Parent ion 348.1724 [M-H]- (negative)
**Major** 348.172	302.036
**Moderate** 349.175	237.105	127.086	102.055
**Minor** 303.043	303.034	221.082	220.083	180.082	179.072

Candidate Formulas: C13H25ClFN7O (+1.0 ppm), C21H23N3O2 (+1.9 ppm), C14H20FN9O (+6.3 ppm), C10H25F2N5O6 (+6.8 ppm), C14H28N3O5P (+8.6 ppm); 39 CHNOPSFCl formulas within 10 ppm
Formula: C21H23N3O2
Precursor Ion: C21H22N3O2-
Smiles: NC(=O)C1CCN(C(=O)CNc2ccc3c(c2)Cc2ccccc2-3)CC1
Instrument: Bruker timsTOF Pro 2
Collision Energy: stepped 20/40 eV
Ccs: 177.4
